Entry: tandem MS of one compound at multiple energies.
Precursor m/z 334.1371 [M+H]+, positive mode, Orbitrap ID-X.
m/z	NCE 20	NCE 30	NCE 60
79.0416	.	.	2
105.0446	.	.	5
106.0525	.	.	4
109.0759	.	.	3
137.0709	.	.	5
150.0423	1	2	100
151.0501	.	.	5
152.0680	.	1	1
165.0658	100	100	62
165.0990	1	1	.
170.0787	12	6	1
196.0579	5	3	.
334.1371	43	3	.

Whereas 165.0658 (C8H9N2O2+) is the most intense fragment under gentle conditions, 150.0423 (C7H6N2O2+) prevails under harsh ones.
{"formula": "C14H18F3N3O3", "smiles": "COc1ncc(C)cc1NC(=O)N1CCC(O)(C(F)(F)F)CC1"}
